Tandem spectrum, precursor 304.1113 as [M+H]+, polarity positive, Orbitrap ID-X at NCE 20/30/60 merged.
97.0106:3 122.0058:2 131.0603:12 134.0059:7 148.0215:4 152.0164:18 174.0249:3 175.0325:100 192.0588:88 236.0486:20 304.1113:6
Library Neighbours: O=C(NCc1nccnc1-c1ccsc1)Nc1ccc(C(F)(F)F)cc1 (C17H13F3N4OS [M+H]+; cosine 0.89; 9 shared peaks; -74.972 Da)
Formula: C15H17N3O2S
Precursor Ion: C15H18N3O2S+
Fragments: 236.0486 C10H10N3O2S+; 192.0588 C9H10N3S+; 175.0325 C9H7N2S+
Groups: carbamate; thiophene
Smiles: O=C(NCc1nccnc1-c1ccsc1)OC1CCCC1
